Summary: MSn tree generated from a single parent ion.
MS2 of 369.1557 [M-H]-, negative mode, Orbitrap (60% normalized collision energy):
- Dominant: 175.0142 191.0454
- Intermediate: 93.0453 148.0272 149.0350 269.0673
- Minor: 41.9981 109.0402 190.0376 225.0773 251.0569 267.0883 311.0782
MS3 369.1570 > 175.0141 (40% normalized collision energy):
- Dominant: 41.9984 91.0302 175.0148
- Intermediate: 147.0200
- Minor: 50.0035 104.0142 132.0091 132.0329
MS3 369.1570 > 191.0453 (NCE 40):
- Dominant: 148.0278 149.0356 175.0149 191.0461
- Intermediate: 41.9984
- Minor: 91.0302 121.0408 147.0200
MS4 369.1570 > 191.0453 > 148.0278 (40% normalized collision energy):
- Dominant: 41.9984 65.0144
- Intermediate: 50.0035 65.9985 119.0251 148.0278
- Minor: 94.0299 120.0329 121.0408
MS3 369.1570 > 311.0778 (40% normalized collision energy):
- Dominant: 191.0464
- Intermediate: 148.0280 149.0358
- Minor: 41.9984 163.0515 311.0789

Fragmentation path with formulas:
C19H21N4O4- -(C10H14N2O)-> C9H7N2O3- -(C2H3O)-> C7H4N2O2-
C19H21N4O4- -(C4H10)-> C15H11N4O4-
- Best-fit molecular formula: C19H22N4O4
- 2D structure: COc1ccc(NC(C)=O)cc1NC(=O)c1ccnc(NC(=O)C(C)C)c1
